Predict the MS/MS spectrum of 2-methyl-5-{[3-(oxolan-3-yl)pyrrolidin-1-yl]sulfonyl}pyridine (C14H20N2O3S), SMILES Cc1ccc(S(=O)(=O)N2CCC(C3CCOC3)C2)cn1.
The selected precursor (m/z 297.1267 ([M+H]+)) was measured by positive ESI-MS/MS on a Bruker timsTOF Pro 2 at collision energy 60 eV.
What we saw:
strong (>30%): 93.0578 [C6H7N+]
medium (5-30%): 78.0342 [C5H4N+] 80.0501 [C5H6N+] 81.0574 [C5H7N+] 82.0657 [C5H8N+] 92.0499 [C6H6N+] 110.0604 [C6H8NO+]
weak (<5%): 67.0422 [C4H5N+]
Ion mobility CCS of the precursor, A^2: 173.1
